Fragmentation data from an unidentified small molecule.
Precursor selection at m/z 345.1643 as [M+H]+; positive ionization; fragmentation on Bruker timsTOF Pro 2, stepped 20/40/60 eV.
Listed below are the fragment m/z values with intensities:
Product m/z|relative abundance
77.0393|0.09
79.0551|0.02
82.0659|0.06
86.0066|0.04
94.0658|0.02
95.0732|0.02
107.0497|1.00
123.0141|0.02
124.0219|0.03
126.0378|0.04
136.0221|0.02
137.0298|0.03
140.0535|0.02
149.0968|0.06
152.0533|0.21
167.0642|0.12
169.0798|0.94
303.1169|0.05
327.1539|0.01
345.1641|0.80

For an [M+H]+ ion, the uncharged species has mass 345.1643 - 1.0073 = 344.1570 Da.
The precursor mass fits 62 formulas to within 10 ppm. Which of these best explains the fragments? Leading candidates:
C19H24N2O2S +3.4 ppm, 92%
C14H25ClN6S +5.9 ppm, 92%
C16H28N2O2S2 -6.4 ppm, 90%
Fragment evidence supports C19H24N2O2S and C14H25ClN6S equally; accepted formula C19H24N2O2S at +3.4 ppm with RDBE 9.
Fragment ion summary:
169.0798 C8H13N2S+, loss of C11H12O2
167.0642 C8H11N2S+, loss of C11H14O2
152.0533 C8H10NS+, loss of C11H15NO2
149.0968 C10H13O+, loss of C9H12N2OS
107.0497 C7H7O+, loss of C12H18N2OS; hydroxybenzyl
82.0659 C5H8N+, loss of C14H17NO2S
77.0393 C6H5+, loss of C13H20N2O2S; phenyl
Fragment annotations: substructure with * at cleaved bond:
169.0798 *N1CCC(c2nccs2)CC1
167.0642 *N1CCC(c2nccs2)CC1
152.0533 *CCC(CC*)c1nccs1
149.0968 *Cc1ccc(OC(C)C)cc1
Candidate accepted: CC(C)Oc1ccc(CC(=O)N2CCC(c3nccs3)CC2)cc1, C19H24N2O2S.
